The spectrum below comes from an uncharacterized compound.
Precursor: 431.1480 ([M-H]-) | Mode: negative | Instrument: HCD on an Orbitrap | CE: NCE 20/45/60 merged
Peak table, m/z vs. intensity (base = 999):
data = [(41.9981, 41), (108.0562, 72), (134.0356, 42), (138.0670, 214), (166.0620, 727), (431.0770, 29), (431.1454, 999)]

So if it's [M-H]-, the molecule itself is 431.1480 + 1.0073 = 432.1553 Da.
How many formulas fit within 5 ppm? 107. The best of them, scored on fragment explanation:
C15H26ClN8O3P -0.3 ppm, 100%
C16H26Cl2N8O2 -0.7 ppm, 100%
C19H21FN6O5 -1.1 ppm, 100%
C22H20N6O4 +1.6 ppm, 100%
Parsimony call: C22H20N6O4 (+1.6 ppm, RDBE 16) beats C16H26Cl2N8O2, which covers the fragments equally but needs more heteroatom kinds.
Main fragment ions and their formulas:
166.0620 C7H8N3O2-, loss of C15H11N3O2
138.0670 C6H8N3O-, loss of C16H11N3O3
134.0356 C6H4N3O-, loss of C16H15N3O3
108.0562 C5H6N3-, loss of C17H13N3O4
41.9981 CNO-, loss of C21H19N5O3; cyanate
Substructures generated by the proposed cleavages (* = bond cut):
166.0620 *Oc1cnc(C(=O)N(C)C)nc1
138.0670 *C(=O)Nc1cnc(C)cn1
134.0356 *C(=O)Nc1cnc(C)cn1
108.0562 *Nc1cnc(C)cn1
What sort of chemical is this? Organooxygen compounds / Ethers
Taken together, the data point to Cc1cnc(NC(=O)c2cc(Oc3cnc(C(=O)N(C)C)nc3)c3cc(C)oc3c2)cn1 (C22H20N6O4).
